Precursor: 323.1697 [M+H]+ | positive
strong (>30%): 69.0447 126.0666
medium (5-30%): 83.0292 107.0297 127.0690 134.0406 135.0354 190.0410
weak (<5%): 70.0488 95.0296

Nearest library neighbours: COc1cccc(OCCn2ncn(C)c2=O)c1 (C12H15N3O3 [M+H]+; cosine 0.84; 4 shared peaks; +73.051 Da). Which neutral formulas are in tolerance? C13H21F3N4O2 (+2.4 ppm), C15H27FO4S (+3.2 ppm), C10H22N6O6 (+7.3 ppm), C12H23FN4O5 (-8.8 ppm); 29 CHNOPSFCl formulas within 10 ppm. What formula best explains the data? C13H21F3N4O2. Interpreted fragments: 126.0666 C5H8N3O+. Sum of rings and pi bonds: 4. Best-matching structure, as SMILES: Cc1nn(CC(=O)N(CC(C)(C)C)CC(F)(F)F)c(=O)n1C. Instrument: Bruker timsTOF Pro 2. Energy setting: 60 eV. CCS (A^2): 170.1.
